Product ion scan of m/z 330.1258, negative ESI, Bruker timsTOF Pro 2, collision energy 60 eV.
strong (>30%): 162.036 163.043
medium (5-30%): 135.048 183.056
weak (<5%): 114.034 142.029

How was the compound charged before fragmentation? [M-H]-
What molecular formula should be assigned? C17H18FN3O3
Can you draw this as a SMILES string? O(Cc1nnc(C2CCCOC2)o1)c1ccc2[nH]c(C)cc2c1F
